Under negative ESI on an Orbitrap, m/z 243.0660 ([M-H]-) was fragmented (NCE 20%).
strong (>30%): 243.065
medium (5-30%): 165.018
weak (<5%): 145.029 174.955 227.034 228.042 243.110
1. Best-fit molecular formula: C14H12O4
2. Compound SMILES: COc1cc(O)c(C(=O)c2ccccc2)c(O)c1
3. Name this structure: Cotoin
